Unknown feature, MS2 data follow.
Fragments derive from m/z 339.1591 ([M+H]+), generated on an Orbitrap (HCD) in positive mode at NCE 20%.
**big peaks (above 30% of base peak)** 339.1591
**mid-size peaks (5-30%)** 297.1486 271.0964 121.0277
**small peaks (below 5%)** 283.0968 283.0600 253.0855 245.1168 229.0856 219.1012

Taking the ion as [M+H]+, the neutral mass is 339.1591 - 1.0073 = 338.1518 Da.
Candidates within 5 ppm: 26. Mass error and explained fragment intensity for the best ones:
C21H22O4 0.0 ppm, 97%
C14H22N6O2S -2.0 ppm, 97%
C16H23ClN4O2 +2.6 ppm, 95%
Rather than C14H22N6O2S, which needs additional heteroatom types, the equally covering C21H22O4 is selected (0.0 ppm, RDBE 11).
Diagnostic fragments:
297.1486 C19H21O3+, loss of C2H2O
271.0964 C16H15O4+, loss of C5H8
121.0277 C7H5O2+, loss of C14H18O2
The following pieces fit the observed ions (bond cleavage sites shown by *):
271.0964 *c1cc(C=CC(=O)c2ccc(OC)cc2)c(O)cc1O
121.0277 *Oc1ccc(C(*)=O)cc1
Verdict: C=CC(C)(C)c1cc(C=CC(=O)c2ccc(OC)cc2)c(O)cc1O (formula C21H22O4).
Class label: Chalcones and dihydrochalcones
